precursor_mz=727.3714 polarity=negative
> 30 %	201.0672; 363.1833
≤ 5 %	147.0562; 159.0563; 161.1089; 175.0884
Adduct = [2M-H]-
Formula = C21H24N4O2
Groups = amide, aniline nitrogen, nitrile, benzene ring, pyridine, pyrrolidine
Smiles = Cc1[nH]c(=O)c(C#N)c(C)c1CCC(=O)Nc1cccc(N2CCCC2)c1
Instrument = Bruker timsTOF Pro 2
Collision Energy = 60 eV
Ccs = 257.0
